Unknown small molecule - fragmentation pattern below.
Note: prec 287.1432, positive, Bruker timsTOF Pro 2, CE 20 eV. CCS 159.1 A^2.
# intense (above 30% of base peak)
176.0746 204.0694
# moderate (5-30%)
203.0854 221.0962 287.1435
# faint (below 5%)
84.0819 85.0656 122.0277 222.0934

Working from [M+H]+: M = 287.1432 - 1.0073 = 286.1359 Da.
Elemental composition C13H22N2O3S (+2.8 ppm, RDBE 4), picked from 27 formulas within 10 ppm.
How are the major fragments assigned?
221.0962 C8H17N2O3S+, loss of C5H6
204.0694 C8H14NO3S+, loss of C5H9N
203.0854 C8H15N2O2S+, loss of C5H8O
176.0746 C7H14NO2S+, loss of C6H9NO
122.0277 C3H8NO2S+, loss of C10H15NO
Substructures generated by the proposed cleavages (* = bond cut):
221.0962 *NC(=O)C1CCCN(S(=O)(=O)CC)C1
204.0694 *C(=O)C1CCCN(S(=O)(=O)CC)C1
176.0746 *C1CCCN(S(=O)(=O)CC)C1
In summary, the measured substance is C#CC(C)(C)NC(=O)C1CCCN(S(=O)(=O)CC)C1, of composition C13H22N2O3S.
